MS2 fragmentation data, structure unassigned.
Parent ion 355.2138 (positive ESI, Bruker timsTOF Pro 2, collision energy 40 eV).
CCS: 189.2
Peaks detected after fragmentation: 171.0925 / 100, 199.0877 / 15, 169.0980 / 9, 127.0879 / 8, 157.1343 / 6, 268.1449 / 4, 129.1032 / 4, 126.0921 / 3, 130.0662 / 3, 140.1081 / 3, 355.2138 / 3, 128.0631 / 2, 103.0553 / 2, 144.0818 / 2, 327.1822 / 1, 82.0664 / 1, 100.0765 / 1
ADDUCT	[M+H]+
NEUTRAL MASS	354.2056
PRECURSOR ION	C20H27N4O2+
FRAGMENTS	268.1449 C16H18N3O+, 199.0877 C12H11N2O+, 171.0925 C11H11N2+, 169.0980 C8H13N2O2+, 157.1343 C8H17N2O+, 129.1032 C6H13N2O+, 127.0879 C6H11N2O+, 126.0921 C7H12NO+
NEUTRAL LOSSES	C4H9NO (morpholine) to 268.1449
FORMULA	C20H26N4O2
RDBE	10
GROUPS	amide; tertiary amine; benzene ring; morpholine; pyrrolidine; pyrazole
SMILES	Cc1nn(CC(=O)N2CCC(N3CCOCC3)C2)cc1-c1ccccc1
NAME	2-(3-methyl-4-phenyl-1H-pyrazol-1-yl)-1-[3-(morpholin-4-yl)pyrrolidin-1-yl]ethan-1-one
